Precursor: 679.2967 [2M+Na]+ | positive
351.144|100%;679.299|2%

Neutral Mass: 328.1535
Formula: C17H20N4O3
Instrument: Bruker timsTOF Pro 2
Collision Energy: 20 eV
Ccs: 251.1
